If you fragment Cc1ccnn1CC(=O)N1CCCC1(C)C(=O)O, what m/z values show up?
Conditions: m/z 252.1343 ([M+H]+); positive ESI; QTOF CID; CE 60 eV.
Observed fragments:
68.0500:0.03 (C4H6N+)
78.0340:0.04 (C5H4N+)
79.0303:0.02 (C4H3N2+)
82.0650:0.04 (C5H8N+)
84.0815:0.40 (C5H10N+)
95.0612:1.00 (C5H7N2+)
96.0817:0.09 (C6H10N+)
112.0765:0.02 (C6H10NO+)
